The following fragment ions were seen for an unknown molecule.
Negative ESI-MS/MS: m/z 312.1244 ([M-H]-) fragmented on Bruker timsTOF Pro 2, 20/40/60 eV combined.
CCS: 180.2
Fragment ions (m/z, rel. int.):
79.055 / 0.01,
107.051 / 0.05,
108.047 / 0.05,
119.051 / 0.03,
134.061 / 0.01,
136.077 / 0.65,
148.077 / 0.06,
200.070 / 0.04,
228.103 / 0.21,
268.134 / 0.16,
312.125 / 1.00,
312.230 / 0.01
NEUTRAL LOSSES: CO2 (carbon dioxide) to 268.134
FORMULA: C18H19NO4
SMILES: O=C(O)c1ccc(CCC(=O)N2CCCC2c2ccco2)cc1
